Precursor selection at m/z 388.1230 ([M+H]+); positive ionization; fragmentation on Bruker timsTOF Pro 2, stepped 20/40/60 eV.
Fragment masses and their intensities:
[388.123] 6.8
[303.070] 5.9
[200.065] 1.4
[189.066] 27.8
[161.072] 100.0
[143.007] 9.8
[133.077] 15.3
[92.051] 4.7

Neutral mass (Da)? 387.1150
Calculated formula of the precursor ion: C20H20ClFN3O2+
What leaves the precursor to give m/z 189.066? C10H11ClFN
Which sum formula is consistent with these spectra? C20H19ClFN3O2
Q: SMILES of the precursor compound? Cn1c(=O)n(CC(=O)N(Cc2c(F)cccc2Cl)C2CC2)c2ccccc21
